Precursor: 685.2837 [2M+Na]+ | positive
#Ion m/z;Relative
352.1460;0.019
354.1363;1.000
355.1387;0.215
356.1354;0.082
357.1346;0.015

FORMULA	C16H21N5OS
INSTRUMENT	Bruker timsTOF Pro 2
COLLISION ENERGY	20 eV
CCS	260.0
